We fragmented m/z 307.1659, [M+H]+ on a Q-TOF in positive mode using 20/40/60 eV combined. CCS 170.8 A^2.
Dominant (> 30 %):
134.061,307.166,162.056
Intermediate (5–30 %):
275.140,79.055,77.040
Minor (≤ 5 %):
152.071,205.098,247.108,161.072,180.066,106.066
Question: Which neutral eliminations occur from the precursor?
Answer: CH4O (methanol) to 275.140
Question: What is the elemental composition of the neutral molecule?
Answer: C16H22N2O4
Question: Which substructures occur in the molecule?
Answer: amide, methoxy, pyridine, morpholine
Question: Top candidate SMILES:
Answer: COCCC1COCCN1C(=O)c1cc2c(cn1)OCCC2
